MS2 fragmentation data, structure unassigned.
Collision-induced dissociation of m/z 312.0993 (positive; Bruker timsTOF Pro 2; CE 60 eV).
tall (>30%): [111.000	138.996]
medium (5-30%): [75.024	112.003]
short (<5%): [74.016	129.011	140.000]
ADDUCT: [M+H]+
NEUTRAL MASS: 311.0924
PRECURSOR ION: C15H19ClNO4+
FRAGMENTS: 138.996 C7H4ClO+, 111.000 C6H4Cl+, 75.024 C6H3+
FORMULA: C15H18ClNO4
RDBE: 7
GROUPS: carboxylic acid, amide, benzene ring, aryl chloride
SMILES: O=C(O)CCN(C(=O)c1cccc(Cl)c1)C1CCOCC1
